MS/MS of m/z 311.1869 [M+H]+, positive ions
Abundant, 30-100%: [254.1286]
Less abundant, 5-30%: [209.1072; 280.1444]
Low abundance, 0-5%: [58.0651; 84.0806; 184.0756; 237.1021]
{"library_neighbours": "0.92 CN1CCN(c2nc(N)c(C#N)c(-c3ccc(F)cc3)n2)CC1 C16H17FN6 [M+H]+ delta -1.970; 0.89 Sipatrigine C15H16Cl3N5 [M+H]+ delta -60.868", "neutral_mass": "310.1794", "formula": "C18H22N4O", "fragments": "280.1444 C17H18N3O+; 254.1286 C15H16N3O+; 209.1072 C14H13N2+", "neutral_losses": "CH5N (methylamine) to 280.1444", "smiles": "C1CN(c2cc(-c3ccccc3C)c(C(N)=O)cn2)CCN1C", "instrument": "Orbitrap ID-X", "collision_energy": "NCE 45%"}
